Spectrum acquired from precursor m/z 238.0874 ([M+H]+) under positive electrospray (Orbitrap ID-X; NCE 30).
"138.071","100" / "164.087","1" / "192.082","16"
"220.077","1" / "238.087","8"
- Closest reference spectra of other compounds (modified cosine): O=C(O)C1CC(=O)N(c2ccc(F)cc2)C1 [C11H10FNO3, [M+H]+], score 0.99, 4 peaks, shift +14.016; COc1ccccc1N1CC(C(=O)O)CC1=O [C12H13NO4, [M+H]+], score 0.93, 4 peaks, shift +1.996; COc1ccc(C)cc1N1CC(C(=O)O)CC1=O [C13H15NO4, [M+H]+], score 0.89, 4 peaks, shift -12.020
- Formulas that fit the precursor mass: C12H12FNO3 (0.0 ppm), C6H13FN5O2P (+4.4 ppm), C9H13F2NO4 (-4.8 ppm), C15H11NO2 (+4.8 ppm); 8 CHNOPSFCl formulas within 5 ppm
- Which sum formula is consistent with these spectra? C12H12FNO3
- Fragment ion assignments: 192.082 C11H11FNO+; 138.071 C8H9FN+
- Index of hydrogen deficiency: 7
- SMILES: Cc1ccc(N2CC(C(=O)O)CC2=O)c(F)c1
